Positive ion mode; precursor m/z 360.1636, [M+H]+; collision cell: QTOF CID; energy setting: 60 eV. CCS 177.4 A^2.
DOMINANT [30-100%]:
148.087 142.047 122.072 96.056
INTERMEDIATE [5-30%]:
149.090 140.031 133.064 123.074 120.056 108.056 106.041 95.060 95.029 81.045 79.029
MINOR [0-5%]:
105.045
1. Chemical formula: C18H19F2N5O
2. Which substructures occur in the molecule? lactam; tertiary amine; aniline nitrogen; benzene ring; piperazine; aryl fluoride
3. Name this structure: 1-(2,6-difluorophenyl)-3-[4-(pyridazin-3-yl)piperazin-1-yl]pyrrolidin-2-one
4. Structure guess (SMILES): O=C1C(N2CCN(c3cccnn3)CC2)CCN1c1c(F)cccc1F
